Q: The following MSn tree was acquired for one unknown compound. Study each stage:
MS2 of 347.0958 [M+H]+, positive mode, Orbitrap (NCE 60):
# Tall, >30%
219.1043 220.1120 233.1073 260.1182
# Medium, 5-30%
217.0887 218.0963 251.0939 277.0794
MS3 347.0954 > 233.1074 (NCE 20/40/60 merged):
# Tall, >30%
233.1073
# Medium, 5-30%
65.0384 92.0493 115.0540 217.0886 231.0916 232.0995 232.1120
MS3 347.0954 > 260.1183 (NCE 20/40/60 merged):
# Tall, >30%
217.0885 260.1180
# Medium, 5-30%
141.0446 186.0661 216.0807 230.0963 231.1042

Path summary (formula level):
C19H15N4OS+ -(C3H2N2OS)-> C16H13N2+
formula	C19H14N4OS
smiles	c1ccc2c(C(=O)Nc3nncs3)cc(-c3ccccc3C)nc2c1
